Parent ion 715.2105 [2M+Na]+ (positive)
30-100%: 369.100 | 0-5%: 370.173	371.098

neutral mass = 346.1100
formula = C16H18N4O3S
instrument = Bruker timsTOF Pro 2
collision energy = 20 eV
ccs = 255.3
